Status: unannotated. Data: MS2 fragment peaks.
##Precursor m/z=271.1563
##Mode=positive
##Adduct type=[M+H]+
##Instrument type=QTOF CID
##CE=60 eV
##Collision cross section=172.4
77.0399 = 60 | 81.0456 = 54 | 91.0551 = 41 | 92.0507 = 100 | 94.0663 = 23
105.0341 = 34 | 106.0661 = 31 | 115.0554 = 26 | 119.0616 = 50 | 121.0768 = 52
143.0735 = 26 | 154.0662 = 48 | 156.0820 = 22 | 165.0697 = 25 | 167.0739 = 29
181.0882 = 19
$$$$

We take [M+H]+, so the intact neutral weighs 271.1563 - 1.0073 = 270.1490 Da.
Of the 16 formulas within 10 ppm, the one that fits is C15H18N4O (+3.6 ppm, RDBE 9).
With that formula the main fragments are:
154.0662 C11H8N+, loss of C4H11N3O
121.0768 C7H9N2+, loss of C8H10N2O
119.0616 C7H7N2+, loss of C8H12N2O
92.0507 C6H6N+, loss of C9H13N3O
91.0551 C7H7+, loss of C8H12N4O; benzyl/tropylium
81.0456 C4H5N2+, loss of C11H14N2O
77.0399 C6H5+, loss of C9H14N4O; phenyl
Fragment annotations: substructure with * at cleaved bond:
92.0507 *Nc1cccc(*)c1
91.0551 *Cc1cccc(*)c1
77.0399 *c1cccc(*)c1
Verdict: N-[3-(aminomethyl)phenyl]-5H,6H,7H,8H-imidazo[1,5-a]pyridine-6-carboxamide, formula C15H18N4O, SMILES C1C(C(=O)Nc2cccc(CN)c2)CCc2cncn21.
